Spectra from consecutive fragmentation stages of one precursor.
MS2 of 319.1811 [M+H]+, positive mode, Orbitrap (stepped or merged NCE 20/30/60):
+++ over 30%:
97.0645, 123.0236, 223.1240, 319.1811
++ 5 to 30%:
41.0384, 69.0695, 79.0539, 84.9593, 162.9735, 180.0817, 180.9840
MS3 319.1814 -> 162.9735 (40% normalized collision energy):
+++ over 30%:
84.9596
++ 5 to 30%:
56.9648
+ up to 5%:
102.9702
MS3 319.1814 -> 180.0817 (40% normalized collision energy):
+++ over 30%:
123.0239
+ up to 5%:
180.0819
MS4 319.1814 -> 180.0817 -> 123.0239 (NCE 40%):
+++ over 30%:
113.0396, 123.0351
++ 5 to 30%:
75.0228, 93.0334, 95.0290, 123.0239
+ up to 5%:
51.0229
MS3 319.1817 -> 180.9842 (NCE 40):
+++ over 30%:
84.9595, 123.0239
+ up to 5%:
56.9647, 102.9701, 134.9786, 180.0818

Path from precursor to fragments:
C18H24FN2O2+ -(C8H13NO)-> C10H11FNO+ -(C3H7N)-> C7H4FO+
1. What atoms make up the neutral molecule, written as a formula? C18H23FN2O2
2. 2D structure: c1cc(C(=O)N2CCCN(C(=O)C3CC3(C)C)CC2)ccc1F
